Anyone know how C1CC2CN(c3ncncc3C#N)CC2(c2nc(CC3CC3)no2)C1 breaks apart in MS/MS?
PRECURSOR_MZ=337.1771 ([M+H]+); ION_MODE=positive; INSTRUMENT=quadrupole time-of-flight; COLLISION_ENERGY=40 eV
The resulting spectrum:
213.1140 | 100; 133.0512 | 63; 93.0703 | 35; 121.0513 | 35; 283.1306 | 31; 81.0699 | 19; 77.0387 | 11; 91.0545 | 10
Collision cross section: 187.7
